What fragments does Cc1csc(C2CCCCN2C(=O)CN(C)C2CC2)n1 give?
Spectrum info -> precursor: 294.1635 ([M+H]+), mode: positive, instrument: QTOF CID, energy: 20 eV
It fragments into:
Mz 84.0808 Int 835, Mz 86.0965 Int 31, Mz 112.0760 Int 999, Mz 183.0956 Int 45, Mz 195.0957 Int 57, Mz 223.0906 Int 338, Mz 225.0887 Int 23, Mz 294.1640 Int 823.
